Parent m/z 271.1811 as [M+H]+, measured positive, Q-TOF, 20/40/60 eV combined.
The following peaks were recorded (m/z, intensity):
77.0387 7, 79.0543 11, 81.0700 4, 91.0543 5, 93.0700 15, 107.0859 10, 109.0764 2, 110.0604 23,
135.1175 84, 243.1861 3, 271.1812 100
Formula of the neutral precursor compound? C17H22N2O
Structure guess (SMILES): C(=O)(Nc1ccncc1C)C12CC3CC(CC(C3)C1)C2
